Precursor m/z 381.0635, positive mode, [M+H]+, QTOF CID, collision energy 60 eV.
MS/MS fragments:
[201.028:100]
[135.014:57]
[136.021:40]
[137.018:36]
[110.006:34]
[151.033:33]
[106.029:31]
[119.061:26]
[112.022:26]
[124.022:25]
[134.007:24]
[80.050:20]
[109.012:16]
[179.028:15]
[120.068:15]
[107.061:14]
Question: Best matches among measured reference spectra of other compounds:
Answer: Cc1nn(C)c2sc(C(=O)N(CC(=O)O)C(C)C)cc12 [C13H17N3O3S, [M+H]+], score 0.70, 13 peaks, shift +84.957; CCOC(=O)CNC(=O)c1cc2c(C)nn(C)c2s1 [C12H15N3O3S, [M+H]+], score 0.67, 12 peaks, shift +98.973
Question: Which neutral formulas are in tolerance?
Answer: C17H16O8S (-1.0 ppm), C16H11F3N4O2S (+2.0 ppm), C19H18Cl2O4 (-5.2 ppm), C14H18Cl2N2O6 (+5.3 ppm), C14H19ClFN2O3PS (+9.4 ppm); 192 CHNOPSFCl formulas within 10 ppm
Question: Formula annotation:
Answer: C16H11F3N4O2S
Question: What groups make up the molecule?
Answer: amide, benzene ring, thiophene, pyrazole, trifluoromethyl
Question: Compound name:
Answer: 1,3-dimethyl-N-[2-(trifluoromethyl)-1,3-benzoxazol-5-yl]-1H-thieno[2,3-c]pyrazole-5-carboxamide
Question: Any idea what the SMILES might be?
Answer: Cc1nn(C)c2sc(C(=O)Nc3ccc4oc(C(F)(F)F)nc4c3)cc12
